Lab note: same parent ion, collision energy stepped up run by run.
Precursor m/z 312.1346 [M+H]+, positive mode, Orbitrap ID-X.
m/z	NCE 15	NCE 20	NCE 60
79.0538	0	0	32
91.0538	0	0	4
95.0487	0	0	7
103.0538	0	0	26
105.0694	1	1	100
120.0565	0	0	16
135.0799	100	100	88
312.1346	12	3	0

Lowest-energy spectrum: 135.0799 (C9H11O+) on top. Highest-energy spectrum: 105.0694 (C8H9+) on top.
Fragment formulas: 135.0799 C9H11O+, 105.0694 C8H9+, 103.0538 C8H7+, 79.0538 C6H7+
Elemental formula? C17H17N3O3
Assigned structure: COc1ccc(CCn2cc(-c3nc(C)no3)ccc2=O)cc1
